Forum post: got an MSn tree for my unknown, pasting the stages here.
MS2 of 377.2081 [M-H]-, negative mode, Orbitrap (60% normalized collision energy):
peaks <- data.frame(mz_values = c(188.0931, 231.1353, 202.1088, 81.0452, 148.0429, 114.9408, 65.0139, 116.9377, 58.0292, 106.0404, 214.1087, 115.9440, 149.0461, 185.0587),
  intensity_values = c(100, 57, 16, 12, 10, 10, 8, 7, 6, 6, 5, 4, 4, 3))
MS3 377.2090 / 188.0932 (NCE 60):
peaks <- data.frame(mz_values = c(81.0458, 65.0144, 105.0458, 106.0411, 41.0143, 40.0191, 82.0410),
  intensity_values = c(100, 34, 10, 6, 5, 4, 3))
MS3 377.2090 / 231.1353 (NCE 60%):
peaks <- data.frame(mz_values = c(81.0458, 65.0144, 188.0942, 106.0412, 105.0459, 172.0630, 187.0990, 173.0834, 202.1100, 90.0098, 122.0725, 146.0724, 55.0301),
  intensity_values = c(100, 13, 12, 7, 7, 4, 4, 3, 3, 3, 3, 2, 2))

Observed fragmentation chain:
C21H25N6O-, minus C12H15NO gives C9H10N5-
C21H25N6O-, minus C10H10O gives C11H15N6-
Q: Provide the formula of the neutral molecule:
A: C21H26N6O
Q: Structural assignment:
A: Cc1nc(NCCNC(=O)CCCc2ccccc2)cc(-n2ccnc2C)n1
